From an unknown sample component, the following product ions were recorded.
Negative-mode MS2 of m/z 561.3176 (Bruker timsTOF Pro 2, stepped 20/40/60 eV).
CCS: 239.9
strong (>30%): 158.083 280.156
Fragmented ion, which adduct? [2M-H]-
MONOISOTOPIC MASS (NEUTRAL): 281.1627
Proposed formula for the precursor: C30H45N2O8-
Annotated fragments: 280.156 C15H22NO4-; 158.083 C7H12NO3-
How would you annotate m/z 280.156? C15H22NO4-
Give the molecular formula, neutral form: C15H23NO4
From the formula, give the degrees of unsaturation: 5
Which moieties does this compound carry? carboxylic acid; amide
Title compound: 2-[2-(cyclohex-1-en-1-yl)-N-(oxan-4-yl)acetamido]acetic acid
Structure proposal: O=C(O)CN(C(=O)CC1=CCCCC1)C1CCOCC1
